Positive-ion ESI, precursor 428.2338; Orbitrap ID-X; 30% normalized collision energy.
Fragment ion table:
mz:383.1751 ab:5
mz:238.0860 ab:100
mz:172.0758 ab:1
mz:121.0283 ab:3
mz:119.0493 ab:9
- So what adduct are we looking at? [M+H]+
- MONOISOTOPIC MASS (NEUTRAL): 427.2260
- Write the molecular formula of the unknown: C27H29N3O2
- Which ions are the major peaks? 383.1751 C25H23N2O2+; 238.0860 C15H12NO2+; 119.0493 C8H7O+
- Assign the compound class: Anilides
- Groups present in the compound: amide, tertiary amine, benzene ring
- Title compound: Mozavaptan
- Connectivity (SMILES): Cc1ccccc1C(=O)Nc1ccc(C(=O)N2CCCC(N(C)C)c3ccccc32)cc1
